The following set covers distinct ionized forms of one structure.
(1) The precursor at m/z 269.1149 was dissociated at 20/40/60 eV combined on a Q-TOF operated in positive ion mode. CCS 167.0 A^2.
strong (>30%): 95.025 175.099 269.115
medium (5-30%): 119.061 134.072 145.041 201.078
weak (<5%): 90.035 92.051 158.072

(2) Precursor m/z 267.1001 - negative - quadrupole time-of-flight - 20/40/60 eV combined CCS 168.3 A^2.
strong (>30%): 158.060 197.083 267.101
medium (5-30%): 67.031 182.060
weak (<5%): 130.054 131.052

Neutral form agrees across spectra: 268.1076 from 269.1149 as [M+H]+; 268.1074 from 267.1001 as [M-H]-.
Anyone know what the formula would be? C13H12N6O. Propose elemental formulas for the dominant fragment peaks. from the [M-H]- precursor, 67.031 C3H3N2-. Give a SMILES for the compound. Cn1cnc(-c2ccc(NC(=O)c3cc[nH]n3)cc2)n1.
